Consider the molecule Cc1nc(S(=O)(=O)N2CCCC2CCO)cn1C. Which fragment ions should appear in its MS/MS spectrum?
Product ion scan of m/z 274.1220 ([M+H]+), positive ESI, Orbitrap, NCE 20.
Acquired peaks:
274.1222; I=1.00 | 228.0803; I=0.25 | 256.1115; I=0.16 | 176.0489; I=0.11 | 188.0489; I=0.11 | 97.0759; I=0.10 | 177.0329; I=0.06 | 81.0698; I=0.04 | 145.0430; I=0.03 | 195.9930; I=0.03 | 244.1114; I=0.02
